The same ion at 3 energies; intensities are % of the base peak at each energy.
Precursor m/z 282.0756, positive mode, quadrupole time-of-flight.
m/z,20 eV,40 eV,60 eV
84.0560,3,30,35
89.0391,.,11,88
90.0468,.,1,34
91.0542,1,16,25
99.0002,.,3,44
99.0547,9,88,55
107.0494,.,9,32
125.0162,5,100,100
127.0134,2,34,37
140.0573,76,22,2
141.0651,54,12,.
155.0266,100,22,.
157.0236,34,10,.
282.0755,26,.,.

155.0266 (C8H8ClO+) dominates at low energy and 125.0162 (C7H6Cl+) at high energy.
adduct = [M+H]+
formula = C11H12ClN5O2
smiles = Cc1cc(Cl)ccc1OCC(=O)Nc1nnn(C)n1
